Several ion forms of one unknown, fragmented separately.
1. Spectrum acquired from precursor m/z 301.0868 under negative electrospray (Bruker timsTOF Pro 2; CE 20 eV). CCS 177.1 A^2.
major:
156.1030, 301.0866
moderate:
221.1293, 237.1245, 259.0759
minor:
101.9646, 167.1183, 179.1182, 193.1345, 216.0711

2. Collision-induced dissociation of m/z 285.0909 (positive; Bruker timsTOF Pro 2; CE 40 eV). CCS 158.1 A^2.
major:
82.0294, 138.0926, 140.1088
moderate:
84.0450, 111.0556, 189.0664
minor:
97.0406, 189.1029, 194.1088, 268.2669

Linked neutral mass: 302.0941 from 301.0868 as [M-H]-, 302.0942 from 285.0909 as [M+H-H2O]+
FORMULA: C12H18N2O5S
FRAGMENTS: from the [M-H]- precursor, 259.0759 C10H15N2O4S-, 216.0711 C9H14NO3S-, 156.1030 C8H14NO2-
SMILES: O=C(O)CCC1CCCCN1S(=O)(=O)Cc1ccon1
